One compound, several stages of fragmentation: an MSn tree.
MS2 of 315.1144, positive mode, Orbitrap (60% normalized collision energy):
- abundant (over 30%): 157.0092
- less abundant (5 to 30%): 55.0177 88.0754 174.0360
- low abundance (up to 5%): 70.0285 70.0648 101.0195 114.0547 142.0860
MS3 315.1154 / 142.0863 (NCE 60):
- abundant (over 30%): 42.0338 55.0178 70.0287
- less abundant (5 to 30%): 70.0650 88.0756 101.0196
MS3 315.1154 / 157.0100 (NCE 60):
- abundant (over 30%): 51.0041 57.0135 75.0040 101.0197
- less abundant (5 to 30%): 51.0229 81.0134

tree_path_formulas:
C14H17F2N2O4+, minus C7H5F2NO2 gives C7H12NO2+
C14H17F2N2O4+, minus C7H14N2O2 gives C7H3F2O2+
ADDUCT: [M+H]+
FORMULA: C14H16F2N2O4
SMILES: O=C(NCCC(=O)N1CCOCC1)c1c(F)ccc(O)c1F
